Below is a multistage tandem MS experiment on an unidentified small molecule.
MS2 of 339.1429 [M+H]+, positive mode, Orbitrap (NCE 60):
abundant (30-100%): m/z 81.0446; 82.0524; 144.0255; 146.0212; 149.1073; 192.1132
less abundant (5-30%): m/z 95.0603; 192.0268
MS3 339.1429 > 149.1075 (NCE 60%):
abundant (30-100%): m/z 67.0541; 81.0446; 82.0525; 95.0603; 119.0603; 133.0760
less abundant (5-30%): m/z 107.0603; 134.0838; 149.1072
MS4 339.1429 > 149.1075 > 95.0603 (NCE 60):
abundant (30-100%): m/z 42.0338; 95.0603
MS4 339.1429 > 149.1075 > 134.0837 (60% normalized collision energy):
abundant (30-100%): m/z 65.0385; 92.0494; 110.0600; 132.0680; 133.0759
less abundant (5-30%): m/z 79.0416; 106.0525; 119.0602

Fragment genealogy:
C16H18F3N4O+ -(C7H5F3N2O)-> C9H13N2+ -(C4H6)-> C5H7N2+
C16H18F3N4O+ -(C7H5F3N2O)-> C9H13N2+ -(CH3)-> C8H10N2+
So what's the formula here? C16H17F3N4O
Write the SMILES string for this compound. O=C(c1ncccc1C(F)(F)F)N1CCC(Cc2ncc[nH]2)CC1
Identify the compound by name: 2-{4-[(1H-imidazol-2-yl)methyl]piperidine-1-carbonyl}-3-(trifluoromethyl)pyridine
